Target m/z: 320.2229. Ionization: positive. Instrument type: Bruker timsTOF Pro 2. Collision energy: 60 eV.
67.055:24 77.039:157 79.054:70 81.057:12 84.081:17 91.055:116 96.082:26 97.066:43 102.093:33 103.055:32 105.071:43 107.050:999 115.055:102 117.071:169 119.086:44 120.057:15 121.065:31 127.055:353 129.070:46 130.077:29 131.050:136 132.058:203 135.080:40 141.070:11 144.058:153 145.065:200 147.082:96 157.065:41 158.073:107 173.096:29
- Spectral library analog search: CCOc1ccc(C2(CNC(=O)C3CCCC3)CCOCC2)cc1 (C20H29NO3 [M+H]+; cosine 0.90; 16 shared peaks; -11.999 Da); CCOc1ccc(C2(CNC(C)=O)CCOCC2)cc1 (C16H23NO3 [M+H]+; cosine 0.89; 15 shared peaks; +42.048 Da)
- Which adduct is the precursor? [M+H]+
- Which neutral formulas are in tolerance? C19H29NO3 (+2.8 ppm), C14H30ClN5O (+5.4 ppm), C12H26FN7O2 (+7.6 ppm), C14H27F2N5O (-8.6 ppm); 10 CHNOPSFCl formulas within 10 ppm
- Elemental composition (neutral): C19H29NO3
- Write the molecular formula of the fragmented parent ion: C19H30NO3+
- Main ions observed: 145.065 C10H9O+, 144.058 C10H8O+, 132.058 C9H8O+, 131.050 C9H7O+, 127.055 C10H7+, 117.071 C9H9+, 107.050 C7H7O+, 77.039 C6H5+
- Which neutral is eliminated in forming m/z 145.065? C9H21NO2
- Telltale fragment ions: 77.039 = phenyl
- What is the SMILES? C(NC(=O)CC(C)C)C1(c2ccc(OCC)cc2)CCOCC1
